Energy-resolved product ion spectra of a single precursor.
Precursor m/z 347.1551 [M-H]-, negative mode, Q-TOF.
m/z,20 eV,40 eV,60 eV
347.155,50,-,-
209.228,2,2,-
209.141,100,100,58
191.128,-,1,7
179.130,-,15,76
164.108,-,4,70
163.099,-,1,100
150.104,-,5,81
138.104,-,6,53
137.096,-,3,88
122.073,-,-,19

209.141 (C10H17N4O-) dominates at low energy and 163.099 (C8H11N4-) at high energy.
FRAGMENTS: 209.141 C10H17N4O-; 179.130 C9H15N4-; 163.099 C8H11N4-; 150.104 C8H12N3-; 138.104 C7H12N3-; 122.073 C6H8N3-
FORMULA: C17H24N4O2S
SMILES: CC(C)(C)c1n[nH]c(C2CN(C(=O)CCc3cccs3)CCO2)n1
NAME: 1-[2-(3-tert-butyl-1H-1,2,4-triazol-5-yl)morpholin-4-yl]-3-(thiophen-2-yl)propan-1-one
